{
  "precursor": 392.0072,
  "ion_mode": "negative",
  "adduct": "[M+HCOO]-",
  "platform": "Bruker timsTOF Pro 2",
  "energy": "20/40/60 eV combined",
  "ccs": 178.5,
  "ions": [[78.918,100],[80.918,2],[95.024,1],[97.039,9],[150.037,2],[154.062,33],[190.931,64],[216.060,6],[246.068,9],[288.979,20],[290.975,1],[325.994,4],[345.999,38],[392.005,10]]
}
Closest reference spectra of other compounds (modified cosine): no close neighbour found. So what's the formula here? C12H12BrF2N3O2. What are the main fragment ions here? 345.999 C12H11BrF2N3O2-; 325.994 C12H10BrFN3O2-; 288.979 C10H8BrF2N2O-; 246.068 C12H9FN3O2-; 190.931 C6H2BrF2-; 154.062 C6H8N3O2-; 97.039 C4H5N2O-; 78.918 Br-. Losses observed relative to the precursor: CH2O2 (formic acid from the adduct) to 345.999. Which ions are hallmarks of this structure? 78.918 = bromide. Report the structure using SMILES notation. CNC(=O)NC1CN(C(=O)c2cc(F)cc(Br)c2F)C1.
